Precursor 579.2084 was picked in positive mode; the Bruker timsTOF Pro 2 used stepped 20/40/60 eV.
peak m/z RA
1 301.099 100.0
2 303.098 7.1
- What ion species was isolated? [2M+Na]+
- Which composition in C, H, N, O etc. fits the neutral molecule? C14H18N2O2S
